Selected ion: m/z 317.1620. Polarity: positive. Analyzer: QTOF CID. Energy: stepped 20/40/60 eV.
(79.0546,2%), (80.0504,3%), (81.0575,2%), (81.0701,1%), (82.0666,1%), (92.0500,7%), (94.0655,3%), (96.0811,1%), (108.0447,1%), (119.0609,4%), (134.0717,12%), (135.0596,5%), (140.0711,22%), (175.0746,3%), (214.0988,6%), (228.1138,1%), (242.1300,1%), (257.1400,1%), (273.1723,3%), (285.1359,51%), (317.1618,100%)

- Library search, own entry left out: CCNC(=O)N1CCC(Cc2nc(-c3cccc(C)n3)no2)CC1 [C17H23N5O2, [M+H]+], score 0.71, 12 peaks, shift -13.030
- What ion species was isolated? [M+H]+
- Neutral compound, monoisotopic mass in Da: 316.1535
- Formulas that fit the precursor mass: C16H20N4O3 (+3.7 ppm), C14H17FN8 (-4.1 ppm), C12H25FO8 (+4.4 ppm), C12H24F3N2O2P (+6.2 ppm); 35 CHNOPSFCl formulas within 10 ppm
- Identify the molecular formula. C16H20N4O3
- Assign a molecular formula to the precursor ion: C16H21N4O3+
- Annotate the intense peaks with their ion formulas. 285.1359 C15H17N4O2+; 273.1723 C15H21N4O+; 214.0988 C12H12N3O+; 140.0711 C7H10NO2+; 134.0717 C7H8N3+; 119.0609 C7H7N2+; 94.0655 C6H8N+; 92.0500 C6H6N+
- Characteristic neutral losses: CH4O (methanol) to 285.1359, CO2 (carbon dioxide) to 273.1723
- Proposed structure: C1CN(C(=O)OC)CCC1Cc1nc(-c2cccc(C)n2)no1
- Compound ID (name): methyl 4-{[3-(6-methylpyridin-2-yl)-1,2,4-oxadiazol-5-yl]methyl}piperidine-1-carboxylate
